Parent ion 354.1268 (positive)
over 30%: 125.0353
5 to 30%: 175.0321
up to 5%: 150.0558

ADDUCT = [M+H]+
NEUTRAL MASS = 353.1187
FORMULA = C16H17F2N3O4
FRAGMENTS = 175.0321 C6H5F2N2O2+
GROUPS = amide; methoxy; benzene ring; pyrazole
SMILES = c12cc(OC)ccc1OC(C)CN2C(=O)c1cc(OC(F)F)n(C)n1
INSTRUMENT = Bruker timsTOF Pro 2
COLLISION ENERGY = 60 eV
CCS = 173.3
